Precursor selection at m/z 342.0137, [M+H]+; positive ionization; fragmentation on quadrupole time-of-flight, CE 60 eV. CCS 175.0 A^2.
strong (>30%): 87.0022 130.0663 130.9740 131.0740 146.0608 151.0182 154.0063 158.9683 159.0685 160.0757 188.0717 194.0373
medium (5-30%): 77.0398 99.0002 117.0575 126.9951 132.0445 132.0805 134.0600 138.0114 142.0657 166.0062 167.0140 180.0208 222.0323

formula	C13H12ClN3O2S2
fragments	160.0757 C10H10NO+, 158.9683 C4H3N2OS2+, 146.0608 C9H8NO+, 130.9740 C3H3N2S2+, 130.0663 C9H8N+
smiles	O1c2c(Cl)cccc2N(C(=O)CSc2nncs2)CC1C
